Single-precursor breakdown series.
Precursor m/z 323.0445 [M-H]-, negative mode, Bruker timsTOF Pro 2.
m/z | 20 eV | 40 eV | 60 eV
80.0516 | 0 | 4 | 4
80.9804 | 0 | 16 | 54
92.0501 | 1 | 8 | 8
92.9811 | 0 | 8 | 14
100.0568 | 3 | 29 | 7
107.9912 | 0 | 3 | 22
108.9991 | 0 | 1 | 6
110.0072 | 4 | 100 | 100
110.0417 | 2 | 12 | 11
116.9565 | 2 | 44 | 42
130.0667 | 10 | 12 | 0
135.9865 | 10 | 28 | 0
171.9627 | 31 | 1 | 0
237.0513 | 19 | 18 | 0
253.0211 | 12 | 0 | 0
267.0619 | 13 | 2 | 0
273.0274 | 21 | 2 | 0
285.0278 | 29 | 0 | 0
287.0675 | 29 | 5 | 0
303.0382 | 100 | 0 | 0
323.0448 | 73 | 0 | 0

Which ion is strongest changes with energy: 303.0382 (C12H13ClFN2O2S-) at the low end, 110.0072 (C5H4NS-) at the high end.
Q: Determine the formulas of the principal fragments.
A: 303.0382 C12H13ClFN2O2S-; 287.0675 C12H13F2N2O2S-; 273.0274 C11H11ClFN2OS-; 267.0619 C12H12FN2O2S-; 253.0211 C11H10ClN2OS-; 171.9627 C6H3ClNOS-; 135.9865 C6H2NOS-; 110.0417 C6H5FN-
Q: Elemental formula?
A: C12H15ClF2N2O2S
Q: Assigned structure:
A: O=C(NCc1ccc(Cl)s1)N1CCC(F)(F)C(CO)C1
